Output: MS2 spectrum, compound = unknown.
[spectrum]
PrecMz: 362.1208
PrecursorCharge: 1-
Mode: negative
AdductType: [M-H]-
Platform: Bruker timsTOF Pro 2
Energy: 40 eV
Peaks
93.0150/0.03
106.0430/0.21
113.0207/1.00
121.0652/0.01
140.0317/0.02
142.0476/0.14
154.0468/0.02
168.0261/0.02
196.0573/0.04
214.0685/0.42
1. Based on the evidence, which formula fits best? C19H19F2NO4
2. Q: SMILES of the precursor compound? COc1ccc(CC(=O)N(CCC(=O)O)Cc2ccc(F)c(F)c2)cc1
